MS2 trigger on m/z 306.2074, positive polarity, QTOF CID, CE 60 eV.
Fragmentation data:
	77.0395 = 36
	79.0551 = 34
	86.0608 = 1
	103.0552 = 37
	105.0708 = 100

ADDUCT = [M+H]+
FORMULA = C18H27NO3
SMILES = COCc1cccc(CN2CCOCC2C2CCCC2O)c1
NAME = 2-(4-{[3-(methoxymethyl)phenyl]methyl}morpholin-3-yl)cyclopentan-1-ol
